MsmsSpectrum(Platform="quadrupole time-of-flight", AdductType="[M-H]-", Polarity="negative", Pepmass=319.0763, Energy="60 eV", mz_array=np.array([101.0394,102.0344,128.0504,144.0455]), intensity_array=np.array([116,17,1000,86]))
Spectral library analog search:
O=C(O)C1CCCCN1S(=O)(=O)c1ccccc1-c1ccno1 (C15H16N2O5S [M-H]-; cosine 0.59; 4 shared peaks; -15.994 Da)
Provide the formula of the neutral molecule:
C15H16N2O4S
Calculated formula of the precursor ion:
C15H15N2O4S-
Structure, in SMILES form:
c1cc(S(=O)(=O)N2C(C)CCC2C(=O)O)c2ccncc2c1
